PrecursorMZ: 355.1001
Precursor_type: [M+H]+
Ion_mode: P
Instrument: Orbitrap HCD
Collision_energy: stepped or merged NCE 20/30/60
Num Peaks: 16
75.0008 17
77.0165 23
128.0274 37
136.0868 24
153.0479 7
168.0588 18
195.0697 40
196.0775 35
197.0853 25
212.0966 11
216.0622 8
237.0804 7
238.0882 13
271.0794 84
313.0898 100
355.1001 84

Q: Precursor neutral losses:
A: C2H2O (ketene) to 313.0898
Q: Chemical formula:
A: C13H18N6O2S2
Q: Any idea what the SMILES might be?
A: CC(=O)Nc1nnc(CCCCCc2nnc(NC(C)=O)s2)s1
